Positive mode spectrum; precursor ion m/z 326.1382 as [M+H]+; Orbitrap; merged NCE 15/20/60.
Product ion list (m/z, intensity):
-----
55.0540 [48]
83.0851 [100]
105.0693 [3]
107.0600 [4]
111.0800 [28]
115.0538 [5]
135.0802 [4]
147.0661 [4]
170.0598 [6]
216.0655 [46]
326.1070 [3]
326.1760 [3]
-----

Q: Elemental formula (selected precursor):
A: C19H20NO4+
Q: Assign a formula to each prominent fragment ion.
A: 216.0655 C12H10NO3+, 170.0598 C11H8NO+, 111.0800 C7H11O+, 83.0851 C6H11+, 55.0540 C4H7+
Q: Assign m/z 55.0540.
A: C4H7+
Q: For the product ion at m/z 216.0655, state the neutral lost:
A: C7H10O
Q: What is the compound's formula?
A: C19H19NO4
Q: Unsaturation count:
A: 11
Q: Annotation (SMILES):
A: O=C(OCc1cc(-c2cc3ccccc3o2)on1)C1CCCCC1
